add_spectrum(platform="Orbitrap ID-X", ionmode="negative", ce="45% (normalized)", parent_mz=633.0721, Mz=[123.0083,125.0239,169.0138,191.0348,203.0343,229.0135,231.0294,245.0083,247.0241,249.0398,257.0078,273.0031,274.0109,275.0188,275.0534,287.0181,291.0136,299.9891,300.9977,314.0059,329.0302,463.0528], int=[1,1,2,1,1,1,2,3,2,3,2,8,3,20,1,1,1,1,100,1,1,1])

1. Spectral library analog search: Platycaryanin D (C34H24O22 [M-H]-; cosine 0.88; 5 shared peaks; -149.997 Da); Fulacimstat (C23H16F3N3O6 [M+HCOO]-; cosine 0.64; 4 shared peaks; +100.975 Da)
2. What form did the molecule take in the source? [M-H]-
3. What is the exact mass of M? 634.0806
4. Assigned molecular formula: C27H22O18
5. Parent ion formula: C27H21O18-
6. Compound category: Hydrolyzable tannins
7. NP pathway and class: Shikimates and Phenylpropanoids; Phenolic acids (C6-C1); Gallotannins
8. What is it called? Corilagin
9. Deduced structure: O=C(OC1OC2COC(=O)c3cc(O)c(O)c(O)c3-c3c(cc(O)c(O)c3O)C(=O)OC(C2O)C1O)c1cc(O)c(O)c(O)c1
